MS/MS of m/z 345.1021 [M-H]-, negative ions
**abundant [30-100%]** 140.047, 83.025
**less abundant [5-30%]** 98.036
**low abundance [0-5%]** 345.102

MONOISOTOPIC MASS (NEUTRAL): 346.1100
Candidate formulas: C16H18N4O3S (-1.7 ppm), C14H12F2N8O (-2.4 ppm), C17H24Cl2O3 (-2.5 ppm); 41 CHNOPSFCl formulas within 5 ppm
Give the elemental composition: C16H18N4O3S
What's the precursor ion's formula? C16H17N4O3S-
Annotation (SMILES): CC(=O)NC1=NN(C(C)=O)C2(S1)C(=O)N(C)c1c(C)cc(C)cc12
MS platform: Orbitrap ID-X
Which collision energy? 30% (normalized)
